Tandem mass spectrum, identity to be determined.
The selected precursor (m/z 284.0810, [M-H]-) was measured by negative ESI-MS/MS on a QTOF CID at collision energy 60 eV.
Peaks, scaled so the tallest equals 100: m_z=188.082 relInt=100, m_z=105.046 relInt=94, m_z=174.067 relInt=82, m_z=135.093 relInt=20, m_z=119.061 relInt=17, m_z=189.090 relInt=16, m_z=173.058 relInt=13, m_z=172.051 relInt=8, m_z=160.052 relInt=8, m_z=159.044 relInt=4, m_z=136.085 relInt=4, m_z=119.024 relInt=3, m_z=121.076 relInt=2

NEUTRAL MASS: 285.0880
PRECURSOR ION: C12H15ClN3O3-
FRAGMENTS: 188.082 C10H10N3O-; 174.067 C9H8N3O-; 172.051 C9H6N3O-; 119.061 C7H7N2-; 105.046 C6H5N2-
FORMULA: C12H16ClN3O3
RDBE: 6
GROUPS: carboxylic acid; amide; pyrimidine; aryl chloride
SMILES: c1(Cl)cnc(C(C)C)nc1C(=O)NC(C)(C)C(=O)O
NAME: 2-{[5-chloro-2-(propan-2-yl)pyrimidin-4-yl]formamido}-2-methylpropanoic acid
